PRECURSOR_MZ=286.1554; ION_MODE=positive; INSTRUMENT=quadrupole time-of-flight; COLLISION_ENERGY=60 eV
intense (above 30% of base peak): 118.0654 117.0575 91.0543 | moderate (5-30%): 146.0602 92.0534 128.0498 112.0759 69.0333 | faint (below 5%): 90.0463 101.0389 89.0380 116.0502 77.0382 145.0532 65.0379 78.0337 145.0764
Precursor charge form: [M+H]+
Elemental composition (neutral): C16H19N3O2
Anyone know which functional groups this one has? amide, pyridine
Proposed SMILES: O=C(C1CC1)N1CCN(C(=O)C2CC2c2cccnc2)C1
